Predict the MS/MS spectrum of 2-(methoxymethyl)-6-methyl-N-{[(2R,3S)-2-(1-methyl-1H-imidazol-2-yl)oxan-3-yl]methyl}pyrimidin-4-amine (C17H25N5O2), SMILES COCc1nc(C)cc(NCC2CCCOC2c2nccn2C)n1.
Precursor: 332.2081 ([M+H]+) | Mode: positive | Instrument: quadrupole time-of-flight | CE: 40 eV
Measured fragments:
167.118 / 1.000
179.119 / 0.535
166.098 / 0.476
149.108 / 0.110
93.045 / 0.110
111.056 / 0.108
134.074 / 0.096
95.061 / 0.053
122.083 / 0.051
97.065 / 0.048
121.076 / 0.037
83.061 / 0.029
315.183 / 0.028
107.061 / 0.027
151.088 / 0.026
332.209 / 0.022
